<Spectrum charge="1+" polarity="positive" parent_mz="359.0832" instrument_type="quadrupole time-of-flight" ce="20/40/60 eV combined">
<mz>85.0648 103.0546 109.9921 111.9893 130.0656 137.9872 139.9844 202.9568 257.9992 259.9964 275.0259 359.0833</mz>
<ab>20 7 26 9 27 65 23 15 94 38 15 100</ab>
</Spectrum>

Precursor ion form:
[M+H]+
Molecular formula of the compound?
C15H19ClN2O4S
Top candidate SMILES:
O=C(NCC1CCCO1)c1ccc(Cl)c(S(=O)(=O)NC2CC2)c1
Name:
4-chloro-3-(cyclopropylsulfamoyl)-N-[(oxolan-2-yl)methyl]benzamide
